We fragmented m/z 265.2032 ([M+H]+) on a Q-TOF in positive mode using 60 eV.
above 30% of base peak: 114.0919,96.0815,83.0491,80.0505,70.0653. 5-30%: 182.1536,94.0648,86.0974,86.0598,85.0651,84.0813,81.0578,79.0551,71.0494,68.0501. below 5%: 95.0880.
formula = C14H24N4O
rdbe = 5
smiles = Cn1cnnc1CN(CC1CCCO1)C1CCCC1
